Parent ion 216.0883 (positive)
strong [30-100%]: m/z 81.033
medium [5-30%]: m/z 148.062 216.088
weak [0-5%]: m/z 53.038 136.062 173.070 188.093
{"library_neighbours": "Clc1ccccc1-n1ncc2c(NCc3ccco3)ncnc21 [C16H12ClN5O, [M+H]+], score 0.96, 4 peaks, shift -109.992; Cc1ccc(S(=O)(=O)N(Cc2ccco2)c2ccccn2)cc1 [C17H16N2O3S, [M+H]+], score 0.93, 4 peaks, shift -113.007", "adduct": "[M+H]+", "candidate_formulas": "C10H9N5O (+1.5 ppm), C6H14FNO6 (+2.4 ppm), C10H17NS2 (+3.6 ppm), C7H10FN5O2 (-3.9 ppm)", "formula": "C10H9N5O", "smiles": "c1coc(CNc2ncnc3nc[nH]c23)c1", "name": "kinetin", "reported_from": "Oryza sativa, Cocos nucifera", "instrument": "Orbitrap ID-X", "collision_energy": "30% (normalized)"}
